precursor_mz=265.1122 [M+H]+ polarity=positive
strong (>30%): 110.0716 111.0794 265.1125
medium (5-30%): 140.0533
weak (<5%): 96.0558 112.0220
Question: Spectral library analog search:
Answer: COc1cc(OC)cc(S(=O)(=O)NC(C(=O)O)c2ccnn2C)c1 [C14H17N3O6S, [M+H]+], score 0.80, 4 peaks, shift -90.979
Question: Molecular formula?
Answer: C12H16N4OS
Question: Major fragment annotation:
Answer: 140.0533 C7H10NS+; 112.0220 C5H6NS+; 110.0716 C5H8N3+
Question: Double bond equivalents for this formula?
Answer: 7
Question: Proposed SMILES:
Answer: Cc1nnc(Cn2c3c(sc2=O)CCCC3)n1C
Question: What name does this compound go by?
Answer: 3-[(4,5-dimethyl-4H-1,2,4-triazol-3-yl)methyl]-2,3,4,5,6,7-hexahydro-1,3-benzothiazol-2-one
Question: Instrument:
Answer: Bruker timsTOF Pro 2
Question: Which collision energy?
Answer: 20/40/60 eV combined
Question: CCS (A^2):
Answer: 160.6
